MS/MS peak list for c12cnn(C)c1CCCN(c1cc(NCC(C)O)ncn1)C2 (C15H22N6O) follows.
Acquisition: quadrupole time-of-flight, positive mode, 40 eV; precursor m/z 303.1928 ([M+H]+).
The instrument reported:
# major (>30%)
109.077 [C6H9N2+] 135.092 [C8H11N2+]
# moderate (5-30%)
94.066 [C6H8N+] 107.061 [C6H7N2+] 108.082 [C7H10N+] 119.061 [C7H7N2+] 120.069 [C7H8N2+] 151.098 [C7H11N4+] 163.098 [C8H11N4+] 189.114 [C10H13N4+] 285.183 [C15H21N6+] 303.193 [C15H23N6O+]
